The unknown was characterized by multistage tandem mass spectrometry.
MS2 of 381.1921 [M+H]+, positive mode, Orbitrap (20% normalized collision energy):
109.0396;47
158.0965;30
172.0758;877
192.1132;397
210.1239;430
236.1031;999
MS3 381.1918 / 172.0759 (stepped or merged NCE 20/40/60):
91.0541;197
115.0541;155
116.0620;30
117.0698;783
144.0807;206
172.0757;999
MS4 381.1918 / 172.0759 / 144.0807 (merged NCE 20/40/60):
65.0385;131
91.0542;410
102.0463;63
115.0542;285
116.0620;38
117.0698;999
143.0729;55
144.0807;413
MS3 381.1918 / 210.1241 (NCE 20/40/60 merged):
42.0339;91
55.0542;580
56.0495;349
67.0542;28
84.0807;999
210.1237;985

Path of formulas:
C21H25N4O3+, minus C10H15N3O2 gives C11H10NO+, minus CO gives C10H10N+
C21H25N4O3+, minus C11H9NO gives C10H16N3O2+
Which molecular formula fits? C21H24N4O3. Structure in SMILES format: Cc1cc(C)c2cc(C(=O)N3CCC(n4ncc(C(=O)O)c4C)CC3)[nH]c2c1.
